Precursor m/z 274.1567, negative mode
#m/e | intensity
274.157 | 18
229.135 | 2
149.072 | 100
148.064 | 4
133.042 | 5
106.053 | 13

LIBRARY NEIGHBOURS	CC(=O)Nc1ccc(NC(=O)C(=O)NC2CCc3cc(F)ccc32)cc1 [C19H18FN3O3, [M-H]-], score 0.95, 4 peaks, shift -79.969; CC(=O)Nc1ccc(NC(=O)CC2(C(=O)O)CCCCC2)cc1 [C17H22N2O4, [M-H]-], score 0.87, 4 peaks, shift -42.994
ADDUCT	[M-H]-
CANDIDATE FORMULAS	C8H21N9S (-0.3 ppm), C12H22FN3O3 (-2.0 ppm), C15H21N3O2 (+2.2 ppm), C10H22ClN7 (+5.3 ppm), C10H21F4N3O (+6.9 ppm); 8 CHNOPSFCl formulas within 10 ppm
FORMULA	C15H21N3O2
SMILES	CC(=O)Nc1ccc(NC(=O)C2(N)CCCCC2)cc1
INSTRUMENT	Bruker timsTOF Pro 2
COLLISION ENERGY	40 eV
CCS	172.9
